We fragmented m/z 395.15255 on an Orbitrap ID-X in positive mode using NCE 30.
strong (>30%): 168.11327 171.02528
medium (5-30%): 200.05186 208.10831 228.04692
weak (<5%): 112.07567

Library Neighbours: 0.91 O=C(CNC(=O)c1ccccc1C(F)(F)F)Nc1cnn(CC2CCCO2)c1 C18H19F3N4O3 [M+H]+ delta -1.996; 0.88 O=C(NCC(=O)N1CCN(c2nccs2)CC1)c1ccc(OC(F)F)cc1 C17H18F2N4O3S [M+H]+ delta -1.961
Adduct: [M+H]+
Formula: C18H20F2N4O4
Fragments: 228.04692 C10H8F2NO3+; 208.10831 C10H14N3O2+; 200.05186 C9H8F2NO2+; 171.02528 C8H5F2O2+; 168.11327 C8H14N3O+
Smiles: Cc1noc(C2CCN(C(=O)CNC(=O)c3ccccc3OC(F)F)CC2)n1
